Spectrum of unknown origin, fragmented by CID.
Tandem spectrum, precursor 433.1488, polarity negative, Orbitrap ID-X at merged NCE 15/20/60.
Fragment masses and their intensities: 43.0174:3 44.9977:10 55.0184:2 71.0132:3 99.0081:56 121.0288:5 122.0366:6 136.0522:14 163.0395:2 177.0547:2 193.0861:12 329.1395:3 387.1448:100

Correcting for [M+HCOO]-, the parent compound comes out at 433.1488 - 44.9982 = 388.1506 Da.
Searched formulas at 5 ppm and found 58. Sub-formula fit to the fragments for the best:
C10H17F5N10O -0.3 ppm, 54%
C13H27F2N4O3PS -0.9 ppm, 54%
C16H25ClN4O5 -1.9 ppm, 54%
C15H25FN6OS2 -2.4 ppm, 54%
C21H24O7 -4.1 ppm, 51%
Fragment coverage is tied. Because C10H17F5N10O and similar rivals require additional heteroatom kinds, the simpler C21H24O7 is chosen (-4.1 ppm; RDBE 10).
Explained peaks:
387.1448 C21H23O7-, loss of formic acid from the adduct (CH2O2)
193.0861 C11H13O3-, loss of C11H12O6
136.0522 C8H8O2-, loss of C14H17O7
122.0366 C7H6O2-, loss of C15H19O7
121.0288 C7H5O2-, loss of C15H20O7
99.0081 C4H3O3-, loss of C18H22O6
44.9977 CHO2-, loss of C21H24O7
This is Trachelogenin (C21H24O7): COc1cc(CC2(O)C(=O)OCC2Cc2ccc(OC)c(OC)c2)ccc1O
Natural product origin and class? Shikimates and Phenylpropanoids; Lignans; Dibenzylbutyrolactone lignans
Organisms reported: Ipomoea cairica, Trachelospermum axillare, Trachelospermum asiaticum, Saussurea salicifolia and others
